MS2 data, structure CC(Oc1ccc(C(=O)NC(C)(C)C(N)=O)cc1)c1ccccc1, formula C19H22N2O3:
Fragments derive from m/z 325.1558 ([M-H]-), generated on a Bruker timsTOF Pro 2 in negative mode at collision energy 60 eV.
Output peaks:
abundant (30-100%): 92.0271 [C6H4O-], 93.0352 [C6H5O-]. less abundant (5-30%): 120.0213 [C7H4O2-], 176.0712 [C10H10NO2-]. low abundance (0-5%): 118.0294 [C7H4NO-], 135.0454, 161.0476 [C9H7NO2-].
